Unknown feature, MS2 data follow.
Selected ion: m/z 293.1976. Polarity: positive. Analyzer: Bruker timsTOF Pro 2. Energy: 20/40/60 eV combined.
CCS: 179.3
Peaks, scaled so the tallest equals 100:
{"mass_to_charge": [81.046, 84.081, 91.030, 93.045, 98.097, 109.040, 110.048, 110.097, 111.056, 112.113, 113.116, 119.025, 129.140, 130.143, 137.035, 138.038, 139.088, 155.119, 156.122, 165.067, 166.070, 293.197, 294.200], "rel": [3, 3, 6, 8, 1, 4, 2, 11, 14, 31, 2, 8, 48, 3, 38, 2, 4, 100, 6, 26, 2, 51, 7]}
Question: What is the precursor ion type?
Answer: [M+H]+
Question: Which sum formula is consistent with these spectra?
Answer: C15H24N4O2
Question: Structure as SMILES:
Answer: CCOc1ncccc1NC(=O)NCC1CCCN(C)C1
